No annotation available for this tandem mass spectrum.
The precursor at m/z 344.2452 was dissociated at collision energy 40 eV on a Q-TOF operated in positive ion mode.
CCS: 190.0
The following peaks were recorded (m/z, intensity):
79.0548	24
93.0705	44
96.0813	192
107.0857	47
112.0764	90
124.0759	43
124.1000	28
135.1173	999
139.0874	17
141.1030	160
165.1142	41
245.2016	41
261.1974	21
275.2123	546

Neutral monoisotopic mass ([M+H]+): 344.2452 - 1.0073 = 343.2379 Da
Accurate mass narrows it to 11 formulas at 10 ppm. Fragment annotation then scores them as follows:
C16H30FN5O2 -1.3 ppm, 97%
C19H29N5O +2.1 ppm, 100%
C17H34N3O2P -2.7 ppm, 74%
Equal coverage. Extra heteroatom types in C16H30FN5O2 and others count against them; C19H29N5O stands (+2.1 ppm, RDBE 8).
Fragment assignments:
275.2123 C17H27N2O+, loss of C2H3N3
141.1030 C7H13N2O+, loss of C12H17N3
135.1173 C10H15+, loss of C9H15N5O
112.0764 C6H10NO+, loss of C13H20N4
96.0813 C6H10N+, loss of C13H20N4O
Fragment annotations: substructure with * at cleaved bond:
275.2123 *CC1CCCN1CC(=O)NC1C2CC3CC(C2)CC1C3
141.1030 *CC1CCCN1CC(=O)N*
135.1173 *C1C2CC3CC(C2)CC1C3
112.0764 *C(=O)CN1CCCC1*
These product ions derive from C1C2CC3CC(C2)C(NC(=O)CN2CCCC2Cn2ccnn2)C1C3, molecular formula C19H29N5O.
